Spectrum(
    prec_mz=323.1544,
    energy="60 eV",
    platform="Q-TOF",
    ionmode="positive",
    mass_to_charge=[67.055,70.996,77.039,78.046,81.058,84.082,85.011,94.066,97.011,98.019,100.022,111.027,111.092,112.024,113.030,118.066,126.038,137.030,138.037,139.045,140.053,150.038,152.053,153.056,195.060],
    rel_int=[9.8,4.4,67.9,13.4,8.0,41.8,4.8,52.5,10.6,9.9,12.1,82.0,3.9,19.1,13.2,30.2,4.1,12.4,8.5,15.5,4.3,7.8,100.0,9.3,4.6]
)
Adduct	[M+H]+
Neutral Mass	322.1463
Fragments	152.053 C8H10NS+, 111.027 C6H7S+, 77.039 C6H5+
Formula	C15H22N4O2S
Smiles	Cc1nc(C2CCCN2C(=O)NC2C(=O)NCCC2C)cs1
Name	(2R)-2-(2-methyl-1,3-thiazol-4-yl)-N-(4-methyl-2-oxopiperidin-3-yl)pyrrolidine-1-carboxamide
